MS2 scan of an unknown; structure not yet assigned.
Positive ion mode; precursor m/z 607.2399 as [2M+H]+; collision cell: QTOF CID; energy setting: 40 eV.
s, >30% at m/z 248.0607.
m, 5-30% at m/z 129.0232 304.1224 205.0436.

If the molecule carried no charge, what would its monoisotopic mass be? 303.1154
Identify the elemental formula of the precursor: C28H35N10O2S2+
Which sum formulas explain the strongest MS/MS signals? 304.1224 C14H18N5OS+, 248.0607 C10H10N5OS+, 129.0232 C3H5N4S+
What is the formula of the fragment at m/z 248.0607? C10H10N5OS+
Write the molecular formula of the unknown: C14H17N5OS
From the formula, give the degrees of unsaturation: 9
Present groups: nitrile; thioether; benzene ring
Connectivity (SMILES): n1nnc(SCCOc2cccc(C#N)c2)n1C(C)(C)C
